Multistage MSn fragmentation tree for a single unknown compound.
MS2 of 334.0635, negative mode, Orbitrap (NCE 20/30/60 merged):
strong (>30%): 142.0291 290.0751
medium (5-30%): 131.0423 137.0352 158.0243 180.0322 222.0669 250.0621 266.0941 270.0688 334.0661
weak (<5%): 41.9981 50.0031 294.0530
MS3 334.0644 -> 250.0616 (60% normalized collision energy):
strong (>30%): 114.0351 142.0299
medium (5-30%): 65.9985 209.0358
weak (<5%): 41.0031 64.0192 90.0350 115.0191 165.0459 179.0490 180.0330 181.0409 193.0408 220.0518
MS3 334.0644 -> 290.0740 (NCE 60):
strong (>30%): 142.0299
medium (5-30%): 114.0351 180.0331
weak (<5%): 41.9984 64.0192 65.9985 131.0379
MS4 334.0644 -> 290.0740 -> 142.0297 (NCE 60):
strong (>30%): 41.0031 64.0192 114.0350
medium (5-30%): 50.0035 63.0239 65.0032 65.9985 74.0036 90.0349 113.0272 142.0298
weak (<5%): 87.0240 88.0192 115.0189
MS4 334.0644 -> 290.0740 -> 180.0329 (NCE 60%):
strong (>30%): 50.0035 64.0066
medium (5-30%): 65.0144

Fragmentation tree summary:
C15H10F2N3O4- -(CH2F2O2)-> C14H8N3O2-
C15H10F2N3O4- -(CO2)-> C14H10F2N3O2- -(C5H6F2N2O)-> C9H4NO-
Question: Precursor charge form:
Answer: [M-H]-
Question: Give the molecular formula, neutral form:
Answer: C15H11F2N3O4
Question: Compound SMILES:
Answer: Cn1ncc(C(=O)Nc2ccc3oc(C(=O)O)cc3c2)c1C(F)F
